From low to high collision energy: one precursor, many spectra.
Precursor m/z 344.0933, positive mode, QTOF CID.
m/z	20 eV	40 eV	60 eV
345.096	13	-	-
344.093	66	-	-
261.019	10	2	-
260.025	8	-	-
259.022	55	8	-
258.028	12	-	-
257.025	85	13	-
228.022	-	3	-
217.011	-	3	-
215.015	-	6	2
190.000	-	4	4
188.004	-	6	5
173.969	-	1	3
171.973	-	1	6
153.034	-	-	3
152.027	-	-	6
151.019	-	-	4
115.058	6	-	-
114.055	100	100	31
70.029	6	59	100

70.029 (C3H4NO+) becomes the base peak at high energy, while 114.055 (C5H8NO2+) holds that role at low energy.
- Note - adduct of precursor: [M+H]+
- Formula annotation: C15H19Cl2N3O2
- Compound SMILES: O=C(N1CCOCC1)N1CCN(c2cc(Cl)ccc2Cl)CC1
- What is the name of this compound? 4-[4-(2,5-dichlorophenyl)piperazine-1-carbonyl]morpholine
